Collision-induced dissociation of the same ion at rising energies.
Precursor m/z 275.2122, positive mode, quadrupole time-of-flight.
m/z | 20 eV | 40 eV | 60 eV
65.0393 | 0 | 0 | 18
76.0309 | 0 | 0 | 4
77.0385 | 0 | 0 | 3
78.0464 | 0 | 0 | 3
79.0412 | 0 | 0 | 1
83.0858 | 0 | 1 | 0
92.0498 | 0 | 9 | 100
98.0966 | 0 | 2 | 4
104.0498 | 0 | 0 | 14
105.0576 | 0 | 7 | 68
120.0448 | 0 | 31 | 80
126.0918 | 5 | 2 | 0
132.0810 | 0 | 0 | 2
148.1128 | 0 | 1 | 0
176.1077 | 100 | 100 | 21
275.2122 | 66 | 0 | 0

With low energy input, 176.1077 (C11H14NO+) is the prominent product ion; with high energy input, 92.0498 (C6H6N+) is.
Question: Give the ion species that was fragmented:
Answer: [M+H]+
Question: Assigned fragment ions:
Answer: 176.1077 C11H14NO+, 120.0448 C7H6NO+, 105.0576 C7H7N+, 104.0498 C7H6N+, 92.0498 C6H6N+, 65.0393 C5H5+
Question: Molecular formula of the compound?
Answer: C17H26N2O
Question: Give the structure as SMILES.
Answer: CC(C)CNc1ccc(C(=O)N2CCCCC2C)cc1
